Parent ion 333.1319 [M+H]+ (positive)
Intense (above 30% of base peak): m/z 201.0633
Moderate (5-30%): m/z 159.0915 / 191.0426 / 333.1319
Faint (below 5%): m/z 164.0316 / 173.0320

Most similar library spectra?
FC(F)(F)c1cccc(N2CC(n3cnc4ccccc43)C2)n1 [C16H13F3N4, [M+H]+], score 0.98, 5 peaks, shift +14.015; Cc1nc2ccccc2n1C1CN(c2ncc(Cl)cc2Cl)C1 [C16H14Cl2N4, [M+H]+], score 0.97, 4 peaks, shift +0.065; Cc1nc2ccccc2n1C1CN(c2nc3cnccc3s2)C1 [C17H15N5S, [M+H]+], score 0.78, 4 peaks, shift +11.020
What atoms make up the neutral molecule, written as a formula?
C17H15F3N4
How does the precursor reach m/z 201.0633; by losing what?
C8H8N2
Which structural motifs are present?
benzene ring, pyridine, imidazole, trifluoromethyl
Structure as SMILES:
Cc1nc2ccccc2n1C1CN(c2cc(C(F)(F)F)ccn2)C1
Instrument:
Orbitrap ID-X
Energy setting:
NCE 30%
